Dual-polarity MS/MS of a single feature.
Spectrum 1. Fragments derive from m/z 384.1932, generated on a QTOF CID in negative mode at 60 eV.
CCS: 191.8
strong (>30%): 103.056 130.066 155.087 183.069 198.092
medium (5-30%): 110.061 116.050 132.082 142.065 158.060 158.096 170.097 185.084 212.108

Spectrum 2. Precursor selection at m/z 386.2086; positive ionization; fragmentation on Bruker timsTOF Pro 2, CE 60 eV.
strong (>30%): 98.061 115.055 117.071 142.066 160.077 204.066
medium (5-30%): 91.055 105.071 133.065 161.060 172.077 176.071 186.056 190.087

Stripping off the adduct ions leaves 385.2005 from 384.1932 as [M-H]-, 385.2013 from 386.2086 as [M+H]+.
Candidate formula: C21H27N3O4
Peak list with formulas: from the [M+H]+ precursor, 204.066 C11H10NO3+, 160.077 C10H10NO+, 142.066 C10H8N+, 117.071 C9H9+, 98.061 C5H8NO+
Structure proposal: O=C(O)c1cccc2c1CN(C(=O)C1CCCN(C(=O)N3CCCC3)C1)CC2
